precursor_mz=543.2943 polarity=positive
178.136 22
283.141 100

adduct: [2M+Na]+
formula: C15H20N2O2
instrument: Bruker timsTOF Pro 2
collision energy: 20 eV
ccs: 297.6
